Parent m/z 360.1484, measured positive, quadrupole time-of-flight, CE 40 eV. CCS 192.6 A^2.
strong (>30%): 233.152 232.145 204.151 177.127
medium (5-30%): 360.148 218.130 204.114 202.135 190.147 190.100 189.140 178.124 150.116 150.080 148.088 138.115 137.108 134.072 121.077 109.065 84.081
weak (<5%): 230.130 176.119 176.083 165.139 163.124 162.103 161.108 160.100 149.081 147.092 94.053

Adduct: [M+H]+
Candidate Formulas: C12H22ClN9S (+1.1 ppm), C19H22ClN3O2 (+3.0 ppm), C13H29NO6S2 (-7.0 ppm), C14H24F3NO4S (+9.2 ppm); 70 CHNOPSFCl formulas within 10 ppm
Formula: C19H22ClN3O2
Fragments: 232.145 C13H18N3O+; 176.119 C10H14N3+; 150.116 C9H14N2+; 147.092 C9H11N2+; 134.072 C7H8N3+; 84.081 C5H10N+
Smiles: CC(Oc1ccccc1Cl)C(=O)Nc1ccc(N2CCCCC2)nc1
